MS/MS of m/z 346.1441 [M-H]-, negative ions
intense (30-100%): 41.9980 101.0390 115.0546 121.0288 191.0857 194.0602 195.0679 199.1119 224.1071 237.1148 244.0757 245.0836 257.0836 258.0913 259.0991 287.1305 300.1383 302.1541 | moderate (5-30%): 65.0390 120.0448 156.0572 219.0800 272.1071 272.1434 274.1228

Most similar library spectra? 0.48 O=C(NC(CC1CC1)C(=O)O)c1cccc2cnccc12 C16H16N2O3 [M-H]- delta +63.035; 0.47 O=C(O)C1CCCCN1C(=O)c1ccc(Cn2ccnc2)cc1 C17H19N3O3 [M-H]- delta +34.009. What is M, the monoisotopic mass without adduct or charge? 347.1521. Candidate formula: C22H21NO3. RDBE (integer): 13. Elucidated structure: CCCCc1c(O)[nH]c(-c2ccccc2)c(C(=O)c2ccccc2)c1=O. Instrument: Orbitrap ID-X. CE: NCE 60.
